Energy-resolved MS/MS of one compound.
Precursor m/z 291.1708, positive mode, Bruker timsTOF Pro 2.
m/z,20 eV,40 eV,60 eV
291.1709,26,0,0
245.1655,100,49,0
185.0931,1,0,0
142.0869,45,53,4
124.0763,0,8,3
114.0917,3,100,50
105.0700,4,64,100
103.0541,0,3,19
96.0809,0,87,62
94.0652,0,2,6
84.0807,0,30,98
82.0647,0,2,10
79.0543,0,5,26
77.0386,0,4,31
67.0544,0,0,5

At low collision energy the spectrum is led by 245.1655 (C15H21N2O+); at high energy, 105.0700 (C8H9+) takes over.
{"adduct": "[M+H]+", "fragments": "245.1655 C15H21N2O+; 142.0869 C7H12NO2+; 114.0917 C6H12NO+; 105.0700 C8H9+; 103.0541 C8H7+; 96.0809 C6H10N+; 84.0807 C5H10N+; 79.0543 C6H7+", "formula": "C16H22N2O3", "smiles": "Cc1ccccc1CNC(=O)CN1CCCC1(C)C(=O)O"}
